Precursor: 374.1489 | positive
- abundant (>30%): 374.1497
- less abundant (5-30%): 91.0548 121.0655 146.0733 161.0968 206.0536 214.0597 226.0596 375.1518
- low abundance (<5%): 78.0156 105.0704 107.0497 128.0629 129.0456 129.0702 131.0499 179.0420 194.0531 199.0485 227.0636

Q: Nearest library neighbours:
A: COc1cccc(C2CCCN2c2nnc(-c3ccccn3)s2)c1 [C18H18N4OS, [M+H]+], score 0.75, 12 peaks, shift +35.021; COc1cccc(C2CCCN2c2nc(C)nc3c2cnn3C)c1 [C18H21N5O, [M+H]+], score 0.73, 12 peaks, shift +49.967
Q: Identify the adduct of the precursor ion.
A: [M+H]+
Q: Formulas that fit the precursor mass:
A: C10H19F4N9S (-1.1 ppm), C15H24F4NO3P (-3.7 ppm), C20H18F3N3O (+3.8 ppm), C11H21F6N3O4 (-5.4 ppm), C9H20F5N5O5 (+8.5 ppm); 86 CHNOPSFCl formulas within 10 ppm
Q: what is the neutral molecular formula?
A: C20H18F3N3O
Q: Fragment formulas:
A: 226.0596 C10H7F3N3+; 161.0968 C11H13O+; 121.0655 C8H9O+
Q: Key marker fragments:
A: 121.0655 = methoxybenzyl
Q: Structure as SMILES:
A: COc1ccc(CC2CN(c3nc(C(F)(F)F)nc4ccccc34)C2)cc1
Q: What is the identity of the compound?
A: 4-{3-[(4-methoxyphenyl)methyl]azetidin-1-yl}-2-(trifluoromethyl)quinazoline
Q: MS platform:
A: Bruker timsTOF Pro 2
Q: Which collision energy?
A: stepped 20/40/60 eV
